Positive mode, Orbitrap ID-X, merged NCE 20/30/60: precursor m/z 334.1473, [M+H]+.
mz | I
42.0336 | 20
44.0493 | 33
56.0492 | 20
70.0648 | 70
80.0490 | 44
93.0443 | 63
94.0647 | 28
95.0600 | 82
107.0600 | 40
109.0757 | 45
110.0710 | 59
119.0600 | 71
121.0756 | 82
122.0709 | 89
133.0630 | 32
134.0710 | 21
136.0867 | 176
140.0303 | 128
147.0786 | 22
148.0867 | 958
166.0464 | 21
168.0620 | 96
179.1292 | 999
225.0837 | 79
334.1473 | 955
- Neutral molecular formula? C16H17F2N5O
- 2D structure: Cc1ccc(N2CC(N(C)C(=O)Nc3c(F)cccc3F)C2)nn1
